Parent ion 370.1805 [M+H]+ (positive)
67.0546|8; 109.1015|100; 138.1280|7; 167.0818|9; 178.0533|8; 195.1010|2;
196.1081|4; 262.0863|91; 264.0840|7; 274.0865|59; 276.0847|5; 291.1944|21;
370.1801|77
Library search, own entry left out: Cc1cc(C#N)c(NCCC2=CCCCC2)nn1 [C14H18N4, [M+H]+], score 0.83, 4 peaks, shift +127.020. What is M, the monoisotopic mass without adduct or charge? 369.1722. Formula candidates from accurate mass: C20H26F3NS (-1.6 ppm), C14H25F6NO3 (-1.7 ppm), C17H27N3O4S (+2.7 ppm), C17H27F4NOS (-4.7 ppm); 61 CHNOPSFCl formulas within 10 ppm. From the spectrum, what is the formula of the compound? C17H27N3O4S. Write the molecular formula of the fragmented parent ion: C17H28N3O4S+. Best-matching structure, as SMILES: Cc1noc(C2CCC(CN(CC3CCC4CC4C3)S(C)(=O)=O)O2)n1. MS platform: Bruker timsTOF Pro 2. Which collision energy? 20 eV. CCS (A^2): 186.3.
